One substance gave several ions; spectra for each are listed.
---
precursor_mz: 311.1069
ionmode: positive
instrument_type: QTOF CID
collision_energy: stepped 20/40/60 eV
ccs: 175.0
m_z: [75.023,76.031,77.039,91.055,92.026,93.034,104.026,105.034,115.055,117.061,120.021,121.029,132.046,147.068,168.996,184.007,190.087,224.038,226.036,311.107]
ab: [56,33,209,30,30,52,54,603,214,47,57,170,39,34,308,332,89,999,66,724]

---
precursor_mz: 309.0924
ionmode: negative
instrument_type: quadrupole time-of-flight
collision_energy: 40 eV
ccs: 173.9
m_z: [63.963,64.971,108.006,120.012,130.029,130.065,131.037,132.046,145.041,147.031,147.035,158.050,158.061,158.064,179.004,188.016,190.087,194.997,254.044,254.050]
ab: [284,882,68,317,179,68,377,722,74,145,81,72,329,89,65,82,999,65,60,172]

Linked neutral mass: 310.0996 from 311.1069 as [M+H]+; 310.0997 from 309.0924 as [M-H]-
formula: C14H18N2O4S
fragments: from the [M-H]- precursor, 190.087 C11H12NO2-, 158.061 C10H8NO-, 132.046 C8H6NO-, 120.012 C3H6NO2S-, 64.971 HO2S-
name: 3-(3-methoxyazetidine-1-carbonyl)-N-(prop-2-en-1-yl)benzene-1-sulfonamide
smiles: C=CCNS(=O)(=O)c1cccc(C(=O)N2CC(OC)C2)c1
